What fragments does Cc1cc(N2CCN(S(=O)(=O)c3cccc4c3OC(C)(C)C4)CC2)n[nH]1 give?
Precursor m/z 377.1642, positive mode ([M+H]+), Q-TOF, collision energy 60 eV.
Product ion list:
m/z 82.0535 (I=3) (C4H6N2+)
m/z 83.0620 (I=3) (C4H7N2+)
m/z 95.0615 (I=3) (C5H7N2+)
m/z 97.0646 (I=8)
m/z 98.0725 (I=10) (C4H8N3+)
m/z 110.0726 (I=35) (C5H8N3+)
m/z 122.0723 (I=4) (C6H8N3+)
m/z 123.0674 (I=2)
m/z 123.0793 (I=3)
m/z 124.0879 (I=100) (C6H10N3+)
m/z 151.0990 (I=44) (C7H11N4+)
m/z 165.1147 (I=2) (C8H13N4+)
m/z 167.1304 (I=2) (C8H15N4+)
